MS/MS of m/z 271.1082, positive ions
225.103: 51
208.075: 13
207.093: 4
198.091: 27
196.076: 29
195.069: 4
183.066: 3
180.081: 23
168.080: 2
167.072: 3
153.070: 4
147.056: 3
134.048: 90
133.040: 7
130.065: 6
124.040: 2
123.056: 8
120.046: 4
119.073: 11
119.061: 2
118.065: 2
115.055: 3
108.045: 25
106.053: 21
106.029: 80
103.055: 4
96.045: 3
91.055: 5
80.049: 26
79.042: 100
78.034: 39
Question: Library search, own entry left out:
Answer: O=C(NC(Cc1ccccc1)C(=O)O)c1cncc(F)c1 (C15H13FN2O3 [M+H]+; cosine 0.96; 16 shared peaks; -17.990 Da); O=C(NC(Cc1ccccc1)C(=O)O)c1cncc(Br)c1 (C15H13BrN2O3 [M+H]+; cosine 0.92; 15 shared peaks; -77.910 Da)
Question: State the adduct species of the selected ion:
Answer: [M+H]+
Question: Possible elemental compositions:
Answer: C15H14N2O3 (+1.8 ppm), C7H18N4O5S (+4.2 ppm), C11H18F3O2P (+4.7 ppm), C9H19ClN2O5 (+9.9 ppm); 29 CHNOPSFCl formulas within 10 ppm
Question: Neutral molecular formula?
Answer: C15H14N2O3
Question: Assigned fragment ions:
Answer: 225.103 C14H13N2O+, 134.048 C7H6N2O+, 108.045 C6H6NO+, 106.053 C6H6N2+, 106.029 C6H4NO+, 80.049 C5H6N+, 79.042 C5H5N+, 78.034 C5H4N+
Question: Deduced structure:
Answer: O=C(NC(Cc1ccccc1)C(=O)O)c1cccnc1
Question: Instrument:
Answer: Bruker timsTOF Pro 2
Question: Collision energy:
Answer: 40 eV
Question: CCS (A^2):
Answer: 166.7
